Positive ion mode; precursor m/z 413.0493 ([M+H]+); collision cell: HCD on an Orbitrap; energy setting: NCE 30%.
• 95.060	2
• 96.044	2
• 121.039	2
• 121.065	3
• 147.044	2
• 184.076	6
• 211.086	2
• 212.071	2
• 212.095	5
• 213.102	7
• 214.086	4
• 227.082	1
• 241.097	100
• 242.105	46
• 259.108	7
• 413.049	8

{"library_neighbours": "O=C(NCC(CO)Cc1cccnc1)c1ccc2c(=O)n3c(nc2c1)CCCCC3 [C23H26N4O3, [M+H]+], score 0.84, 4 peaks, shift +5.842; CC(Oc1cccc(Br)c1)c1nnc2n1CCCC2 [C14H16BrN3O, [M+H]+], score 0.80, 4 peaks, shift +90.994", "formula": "C20H17BrN2O3", "precursor_ion": "C20H18BrN2O3+", "fragments": "259.108 C14H15N2O3+, 242.105 C14H14N2O2+, 241.097 C14H13N2O2+, 213.102 C13H13N2O+, 212.095 C13H12N2O+", "rdbe": "13", "groups": "amide, methoxy, benzene ring, pyridine, aryl bromide", "smiles": "COc1ccc(C(=O)Nc2cccnc2)cc1COc1ccccc1Br", "name": "3-[(2-bromophenoxy)methyl]-4-methoxy-N-(3-pyridinyl)benzamide"}
